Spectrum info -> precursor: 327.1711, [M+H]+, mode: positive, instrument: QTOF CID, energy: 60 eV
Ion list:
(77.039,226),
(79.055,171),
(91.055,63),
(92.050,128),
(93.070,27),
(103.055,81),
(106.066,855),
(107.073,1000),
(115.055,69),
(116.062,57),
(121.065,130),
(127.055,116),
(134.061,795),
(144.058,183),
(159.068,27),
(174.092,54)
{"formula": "C19H22N2O3", "smiles": "COc1cccc(C2CC(O)CN2C(=O)Cc2ccc(C)nc2)c1"}
